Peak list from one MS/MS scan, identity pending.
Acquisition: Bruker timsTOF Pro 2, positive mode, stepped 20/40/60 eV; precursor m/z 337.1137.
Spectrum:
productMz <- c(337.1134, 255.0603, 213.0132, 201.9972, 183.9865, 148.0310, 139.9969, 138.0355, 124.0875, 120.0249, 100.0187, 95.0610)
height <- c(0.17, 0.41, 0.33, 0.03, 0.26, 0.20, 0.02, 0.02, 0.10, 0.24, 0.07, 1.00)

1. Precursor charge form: [M+H]+
2. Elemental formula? C15H17FN4O2S
3. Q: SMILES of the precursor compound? CCCN(Cc1cnn(C)c1)S(=O)(=O)c1cccc(F)c1C#N
